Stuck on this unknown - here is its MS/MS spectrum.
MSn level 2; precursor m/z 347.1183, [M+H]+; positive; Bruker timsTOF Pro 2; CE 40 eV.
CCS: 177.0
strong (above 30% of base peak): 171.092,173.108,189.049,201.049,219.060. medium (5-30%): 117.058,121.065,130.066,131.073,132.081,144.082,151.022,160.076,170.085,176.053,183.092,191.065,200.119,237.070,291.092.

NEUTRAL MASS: 346.1100
FORMULA: C16H18N4O3S
RDBE: 10
GROUPS: benzene ring; imidazole
NAME: 3-({[1-(2,4-dimethylphenyl)-1H-imidazol-2-yl]sulfonyl}methyl)-5-ethyl-1,2,4-oxadiazole
SMILES: CCc1nc(CS(=O)(=O)c2nccn2-c2ccc(C)cc2C)no1
